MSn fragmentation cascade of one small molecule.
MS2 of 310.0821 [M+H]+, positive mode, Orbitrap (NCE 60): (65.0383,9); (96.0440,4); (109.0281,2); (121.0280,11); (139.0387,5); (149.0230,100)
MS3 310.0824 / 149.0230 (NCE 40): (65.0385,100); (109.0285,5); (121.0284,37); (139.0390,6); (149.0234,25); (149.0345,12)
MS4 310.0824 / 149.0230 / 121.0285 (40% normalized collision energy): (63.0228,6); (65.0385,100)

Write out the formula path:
C16H12N3O4+, minus C8H7N3O gives C8H5O3+, minus CO gives C7H5O2+
Question: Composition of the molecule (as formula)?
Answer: C16H11N3O4
Question: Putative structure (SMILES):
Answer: O=C(Nc1cc(-c2ccccn2)no1)c1ccc2c(c1)OCO2
Question: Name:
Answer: N-[3-(PYRIDIN-2-YL)-1,2-OXAZOL-5-YL]-2H-1,3-BENZODIOXOLE-5-CARBOXAMIDE
